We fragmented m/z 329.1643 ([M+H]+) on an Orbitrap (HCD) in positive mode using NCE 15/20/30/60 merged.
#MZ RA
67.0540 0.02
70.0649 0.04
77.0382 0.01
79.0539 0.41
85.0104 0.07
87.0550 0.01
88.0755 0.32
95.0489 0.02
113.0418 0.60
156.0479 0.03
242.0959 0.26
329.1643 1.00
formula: C14H24N4O3S
smiles: O=C1NCCN1C(=O)NCC1(N2CCOCC2)CCSCC1
